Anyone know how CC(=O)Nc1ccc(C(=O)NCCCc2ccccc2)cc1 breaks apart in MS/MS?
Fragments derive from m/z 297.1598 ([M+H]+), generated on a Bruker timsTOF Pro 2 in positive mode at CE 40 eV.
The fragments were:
162.0553 19 C9H8NO2+
136.0761 6 C8H10NO+
121.0288 15
120.0449 100 C7H6NO+
94.0654 16 C6H8N+
92.0498 7 C6H6N+
91.0545 40 C7H7+
CCS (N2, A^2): 171.6
